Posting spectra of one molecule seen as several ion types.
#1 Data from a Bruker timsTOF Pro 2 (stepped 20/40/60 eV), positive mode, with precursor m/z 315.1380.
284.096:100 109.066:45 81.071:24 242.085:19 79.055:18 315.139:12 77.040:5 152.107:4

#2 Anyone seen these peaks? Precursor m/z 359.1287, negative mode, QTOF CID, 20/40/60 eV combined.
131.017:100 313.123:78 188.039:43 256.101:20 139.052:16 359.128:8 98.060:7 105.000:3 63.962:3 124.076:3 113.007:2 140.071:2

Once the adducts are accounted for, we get 314.1307 from 315.1380 as [M+H]+; 314.1305 from 359.1287 as [M+HCOO]-.
Question: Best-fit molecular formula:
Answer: C14H22N2O4S
Question: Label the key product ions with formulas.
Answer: from the [M+H]+ precursor, 284.096 C13H18NO4S+, 242.085 C11H16NO3S+, 109.066 C7H9O+, 81.071 C6H9+, 79.055 C6H7+
Question: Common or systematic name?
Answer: 2-[4-(4,4-dimethylpent-2-ynoyl)-1,1-dioxo-1lambda6-thiomorpholin-3-yl]-N-methylacetamide
Question: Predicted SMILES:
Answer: CNC(=O)CC1CS(=O)(=O)CCN1C(=O)C#CC(C)(C)C
